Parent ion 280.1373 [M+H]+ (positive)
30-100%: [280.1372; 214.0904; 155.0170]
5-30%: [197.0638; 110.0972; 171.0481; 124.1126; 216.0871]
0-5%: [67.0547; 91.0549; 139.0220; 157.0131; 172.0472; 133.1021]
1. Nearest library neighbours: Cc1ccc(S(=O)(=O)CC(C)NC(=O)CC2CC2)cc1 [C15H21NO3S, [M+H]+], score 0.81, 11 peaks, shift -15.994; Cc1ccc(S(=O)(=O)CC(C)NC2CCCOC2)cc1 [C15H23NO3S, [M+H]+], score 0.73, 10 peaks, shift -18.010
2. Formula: C15H21NO2S
3. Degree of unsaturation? 6
4. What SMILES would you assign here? c1cc(C)ccc1S(=O)(=O)CC(C)NC1CC=CC1
5. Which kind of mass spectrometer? Bruker timsTOF Pro 2
6. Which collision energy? 20 eV
7. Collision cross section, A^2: 164.9
